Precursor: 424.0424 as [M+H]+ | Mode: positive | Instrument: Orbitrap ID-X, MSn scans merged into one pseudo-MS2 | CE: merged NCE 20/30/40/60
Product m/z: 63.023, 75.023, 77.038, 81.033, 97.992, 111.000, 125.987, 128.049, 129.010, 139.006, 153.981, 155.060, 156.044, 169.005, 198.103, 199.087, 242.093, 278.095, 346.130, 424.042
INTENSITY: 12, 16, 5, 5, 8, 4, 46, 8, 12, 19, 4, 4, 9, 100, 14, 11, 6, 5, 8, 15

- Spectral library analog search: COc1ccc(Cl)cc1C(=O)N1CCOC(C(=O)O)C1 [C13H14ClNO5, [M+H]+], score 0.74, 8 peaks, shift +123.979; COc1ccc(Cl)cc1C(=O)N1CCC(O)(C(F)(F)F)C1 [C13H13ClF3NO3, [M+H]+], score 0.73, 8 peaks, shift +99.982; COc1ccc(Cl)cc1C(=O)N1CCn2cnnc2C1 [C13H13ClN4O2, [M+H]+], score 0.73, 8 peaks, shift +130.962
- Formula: C18H19BrClN3O2
- Which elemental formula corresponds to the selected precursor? C18H20BrClN3O2+
- Major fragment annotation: 278.095 C15H17ClNO2+; 169.005 C8H6ClO2+; 129.010 C6H6ClO+; 125.987 C6H3ClO+; 97.992 C5H3Cl+; 81.033 C5H5O+; 75.023 C6H3+; 63.023 C5H3+
- Sum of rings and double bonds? 10
- Functional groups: amide; methoxy; benzene ring; piperidine; pyrrolidine; pyrazole; aryl chloride
- Propose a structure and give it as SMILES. COc1ccc(Cl)cc1C(=O)N1C2CCC1CC(n1cc(Br)cn1)C2
